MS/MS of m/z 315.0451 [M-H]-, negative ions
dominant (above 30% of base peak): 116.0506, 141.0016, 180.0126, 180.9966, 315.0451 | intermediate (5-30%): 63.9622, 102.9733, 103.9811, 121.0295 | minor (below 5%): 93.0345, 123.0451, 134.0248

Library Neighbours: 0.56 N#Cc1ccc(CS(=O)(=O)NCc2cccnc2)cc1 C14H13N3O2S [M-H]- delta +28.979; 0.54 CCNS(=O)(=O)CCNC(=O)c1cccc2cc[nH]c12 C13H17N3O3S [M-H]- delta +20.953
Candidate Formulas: C14H10FN4O2P (-0.5 ppm), C15H12N2O4S (+1.9 ppm), C10H7F3N6O3 (-2.5 ppm), C17H14Cl2N2 (-3.3 ppm), C11H16F3O3PS (+4.4 ppm); 42 CHNOPSFCl formulas within 5 ppm
Formula: C15H12N2O4S
Fragments: 180.0126 C8H6NO2S-, 141.0016 C6H5O2S-, 116.0506 C8H6N-
Smiles: O=C1NN=C(CS(=O)(=O)c2ccccc2)Oc2ccccc21
Instrument: Orbitrap ID-X
Collision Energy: NCE 20/30/60 merged
